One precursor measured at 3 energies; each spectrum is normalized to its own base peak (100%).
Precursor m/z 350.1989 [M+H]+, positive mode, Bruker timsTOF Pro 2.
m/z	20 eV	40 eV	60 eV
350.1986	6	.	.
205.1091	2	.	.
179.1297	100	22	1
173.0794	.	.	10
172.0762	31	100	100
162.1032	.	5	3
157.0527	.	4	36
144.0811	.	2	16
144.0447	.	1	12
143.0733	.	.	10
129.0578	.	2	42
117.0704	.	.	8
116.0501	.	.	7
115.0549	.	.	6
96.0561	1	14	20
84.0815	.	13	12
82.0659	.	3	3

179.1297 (C9H15N4+) is most intense at low collision energy but is overtaken by 172.0762 (C11H10NO+) at high collision energy.
Formula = C20H23N5O
Smiles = c1cnnc(NC2CCN(C(=O)c3c[nH]c4c(CC)cccc34)CC2)c1
